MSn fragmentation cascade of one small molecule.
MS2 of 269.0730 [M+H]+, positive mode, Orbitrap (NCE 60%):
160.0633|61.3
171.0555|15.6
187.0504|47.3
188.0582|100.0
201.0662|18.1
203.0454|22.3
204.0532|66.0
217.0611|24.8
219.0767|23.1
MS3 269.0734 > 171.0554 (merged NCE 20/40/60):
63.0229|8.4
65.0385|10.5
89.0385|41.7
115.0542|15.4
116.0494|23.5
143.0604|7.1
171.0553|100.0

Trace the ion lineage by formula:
C12H11F2N2O3+ -(C2H4F2O2)-> C10H7N2O+
Formula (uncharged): C12H10F2N2O3
Assigned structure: COc1cc(-c2ccc(=O)[nH]n2)ccc1OC(F)F
Putative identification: zardaverine
